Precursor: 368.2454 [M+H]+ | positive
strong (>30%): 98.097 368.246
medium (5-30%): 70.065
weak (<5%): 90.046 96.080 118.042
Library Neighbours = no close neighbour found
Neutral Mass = 367.2372
Candidate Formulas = C21H29N5O (+2.5 ppm), C17H37NO5S (-3.1 ppm), C15H31F2N5O3 (-3.7 ppm), C20H33NO5 (+6.1 ppm); 23 CHNOPSFCl formulas within 10 ppm
Formula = C21H29N5O
Precursor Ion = C21H30N5O+
Smiles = CN1CCCC(N2CCN(C(=O)c3ccc(Cn4ccnc4)cc3)CC2)C1
Instrument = Bruker timsTOF Pro 2
Collision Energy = 20/40/60 eV combined
Ccs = 192.9
